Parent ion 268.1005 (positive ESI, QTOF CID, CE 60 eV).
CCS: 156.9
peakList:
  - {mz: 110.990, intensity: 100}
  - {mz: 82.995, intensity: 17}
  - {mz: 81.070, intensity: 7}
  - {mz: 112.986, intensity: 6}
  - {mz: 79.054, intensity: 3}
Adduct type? [M+H]+
Which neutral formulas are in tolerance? C11H11F2N5O (+0.2 ppm), C13H17NO3S (+1.2 ppm), C10H18FNO4S (-3.1 ppm), C8H12F3N5O2 (-4.1 ppm), C9H16F2N3O2P (-6.0 ppm); 17 CHNOPSFCl formulas within 10 ppm
Candidate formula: C13H17NO3S
In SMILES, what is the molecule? O=C(O)CC1CCCCC1NC(=O)c1cccs1
